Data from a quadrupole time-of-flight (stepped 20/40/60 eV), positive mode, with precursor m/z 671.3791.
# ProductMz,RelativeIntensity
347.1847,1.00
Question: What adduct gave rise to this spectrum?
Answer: [2M+Na]+
Question: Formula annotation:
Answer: C19H24N4O
